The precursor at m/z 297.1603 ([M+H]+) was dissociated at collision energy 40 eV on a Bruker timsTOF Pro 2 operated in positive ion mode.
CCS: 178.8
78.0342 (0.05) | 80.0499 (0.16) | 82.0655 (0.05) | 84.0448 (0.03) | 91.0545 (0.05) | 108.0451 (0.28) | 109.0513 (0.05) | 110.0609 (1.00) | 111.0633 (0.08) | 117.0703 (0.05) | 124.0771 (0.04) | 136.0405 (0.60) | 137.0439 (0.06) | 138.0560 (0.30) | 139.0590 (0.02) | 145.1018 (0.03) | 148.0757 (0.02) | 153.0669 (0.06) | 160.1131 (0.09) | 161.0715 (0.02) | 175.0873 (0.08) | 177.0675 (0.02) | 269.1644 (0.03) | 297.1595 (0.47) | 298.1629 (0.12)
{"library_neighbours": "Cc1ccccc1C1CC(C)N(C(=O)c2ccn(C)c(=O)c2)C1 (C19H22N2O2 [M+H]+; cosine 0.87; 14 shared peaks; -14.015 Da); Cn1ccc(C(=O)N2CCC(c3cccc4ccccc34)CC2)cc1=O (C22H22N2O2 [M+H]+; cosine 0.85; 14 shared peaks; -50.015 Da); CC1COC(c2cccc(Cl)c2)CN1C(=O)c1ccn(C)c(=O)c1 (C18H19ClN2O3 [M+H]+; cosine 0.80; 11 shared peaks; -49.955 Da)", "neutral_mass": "296.1525", "formula": "C18H20N2O2", "precursor_ion": "C18H21N2O2+", "fragments": "175.0873 C10H11N2O+; 160.1131 C11H14N+; 153.0669 C7H9N2O2+; 138.0560 C7H8NO2+; 136.0405 C7H6NO2+; 110.0609 C6H8NO+; 108.0451 C6H6NO+; 80.0499 C5H6N+", "rdbe": "10", "smiles": "Cn1ccc(C(=O)N2CCC(c3ccccc3)CC2)cc1=O"}
